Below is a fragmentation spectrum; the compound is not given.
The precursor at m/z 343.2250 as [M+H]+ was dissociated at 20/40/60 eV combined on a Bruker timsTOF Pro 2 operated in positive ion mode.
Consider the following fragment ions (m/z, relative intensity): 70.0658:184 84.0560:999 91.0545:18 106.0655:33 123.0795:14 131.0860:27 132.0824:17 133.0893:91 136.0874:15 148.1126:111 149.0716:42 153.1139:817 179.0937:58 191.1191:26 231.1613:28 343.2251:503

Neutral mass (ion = [M+H]+): 343.2250 - 1.0073 = 342.2177 Da.
Formula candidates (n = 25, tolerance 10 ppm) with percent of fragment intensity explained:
C15H27FN6O2 -0.7 ppm, 99%
C16H31N4O2P -2.2 ppm, 98%
C18H26N6O +2.7 ppm, 99%
Parsimony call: C18H26N6O (+2.7 ppm, RDBE 9) beats C15H27FN6O2, which covers the fragments equally but needs more heteroatom kinds.
Diagnostic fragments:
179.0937 C8H11N4O+, loss of C10H16N2
153.1139 C7H13N4+, loss of C11H14N2O
149.0716 C8H9N2O+, loss of C10H18N4
148.1126 C10H14N+, loss of C8H13N5O
133.0893 C9H11N+, loss of C9H16N5O
106.0655 C7H8N+, loss of C11H19N5O
84.0560 C3H6N3+, loss of C15H21N3O
70.0658 C4H8N+, loss of C14H19N5O; pyrrolinium (proline/pyrrolidine immonium)
Interpreted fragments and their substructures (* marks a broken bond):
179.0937 *C(=O)N1CCCC1c1nncn1C
153.1139 *N1CCCC1c1nncn1C
149.0716 *Nc1cccc(CNC(*)=O)c1
148.1126 *Cc1cccc(NC(C)C)c1
It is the C18H26N6O compound drawn as CC(C)Nc1cccc(CNC(=O)N2CCCC2c2nncn2C)c1.
